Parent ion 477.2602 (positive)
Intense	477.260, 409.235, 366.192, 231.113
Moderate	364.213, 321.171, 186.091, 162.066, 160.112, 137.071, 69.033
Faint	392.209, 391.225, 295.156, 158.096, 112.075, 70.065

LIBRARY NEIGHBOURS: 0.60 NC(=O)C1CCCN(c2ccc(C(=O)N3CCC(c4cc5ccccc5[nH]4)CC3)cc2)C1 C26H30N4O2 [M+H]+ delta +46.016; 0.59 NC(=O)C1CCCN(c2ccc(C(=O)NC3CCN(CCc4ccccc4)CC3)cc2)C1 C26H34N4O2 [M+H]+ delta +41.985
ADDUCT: [M+H]+
CANDIDATE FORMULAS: C22H36F3N4O2P (+0.3 ppm), C26H32N6O3 (-1.4 ppm), C28H41ClO2S (+2.8 ppm); 84 CHNOPSFCl formulas within 5 ppm
FORMULA: C26H32N6O3
FRAGMENTS: 409.235 C22H29N6O2+, 366.192 C20H24N5O2+, 231.113 C13H15N2O2+
SMILES: NC(=O)C1CCCN(c2ccc(C(=O)Nc3ccc(N4CCN(C(=O)C5CC5)CC4)nc3)cc2)C1
INSTRUMENT: Orbitrap ID-X
COLLISION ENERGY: NCE 20/45/60 merged
